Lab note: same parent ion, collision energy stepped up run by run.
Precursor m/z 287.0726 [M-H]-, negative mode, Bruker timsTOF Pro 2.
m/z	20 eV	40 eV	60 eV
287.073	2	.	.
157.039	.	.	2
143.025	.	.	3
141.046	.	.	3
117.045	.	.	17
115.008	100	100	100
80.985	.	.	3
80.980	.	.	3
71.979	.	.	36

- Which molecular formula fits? C12H12N6OS
- Report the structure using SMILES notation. Cn1nnnc1SCCC(=O)Nc1ccccc1C#N
